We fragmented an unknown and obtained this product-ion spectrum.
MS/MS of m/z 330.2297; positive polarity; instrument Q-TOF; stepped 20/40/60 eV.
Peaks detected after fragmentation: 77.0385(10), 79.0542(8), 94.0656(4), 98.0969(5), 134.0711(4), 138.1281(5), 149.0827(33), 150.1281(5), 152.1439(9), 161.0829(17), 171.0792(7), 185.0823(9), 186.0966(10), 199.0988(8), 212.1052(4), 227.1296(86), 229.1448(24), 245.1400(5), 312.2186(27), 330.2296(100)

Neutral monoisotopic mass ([M+H]+): 330.2297 - 1.0073 = 329.2224 Da
Searched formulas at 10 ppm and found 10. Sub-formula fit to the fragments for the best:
C15H28FN5O2 -0.8 ppm, 16%
C18H27N5O +2.6 ppm, 95%
C17H31NO5 +6.7 ppm, 34%
Final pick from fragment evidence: C18H27N5O, at +2.6 ppm, RDBE 8.
Peak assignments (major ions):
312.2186 C18H26N5+, loss of water (H2O)
229.1448 C13H17N4+, loss of C5H11NO
227.1296 C13H15N4+, loss of C5H13NO
185.0823 C10H9N4+, loss of C8H19NO
161.0829 C8H9N4+, loss of C10H19NO
152.1439 C10H18N+, loss of C8H10N4O
149.0827 C7H9N4+, loss of C11H19NO
Annotated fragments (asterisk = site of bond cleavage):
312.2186 *C1(CN2CCCCC2)CCN(c2nnc(C)c(C)c2C#N)CC1
229.1448 *CC1(*)CCN(c2nnc(C)c(C)c2C#N)CC1
227.1296 *CC1(*)CCN(c2nnc(C)c(C)c2C#N)CC1
149.0827 *N(*)c1nnc(C)c(C)c1C#N
Confirmed: C(N1CCCCC1)C1(O)CCN(c2nnc(C)c(C)c2C#N)CC1 (C18H27N5O).
